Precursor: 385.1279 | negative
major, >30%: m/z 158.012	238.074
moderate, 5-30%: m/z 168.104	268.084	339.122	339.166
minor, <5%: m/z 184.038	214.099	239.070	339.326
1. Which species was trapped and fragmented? [M+HCOO]-
2. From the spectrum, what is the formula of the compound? C15H21ClN4O3
3. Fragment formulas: 339.122 C15H20ClN4O3-; 268.084 C12H15ClN3O2-; 238.074 C11H13ClN3O-; 214.099 C12H12N3O-; 168.104 C9H14NO2-; 158.012 C5H5ClN3O-
4. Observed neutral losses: CH2O2 (formic acid from the adduct) to 339.122
5. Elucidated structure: CCNC(=O)C12CCOCC1CN(c1nc(OC)ncc1Cl)C2
6. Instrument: Bruker timsTOF Pro 2
7. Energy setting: 40 eV
8. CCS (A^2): 187.3
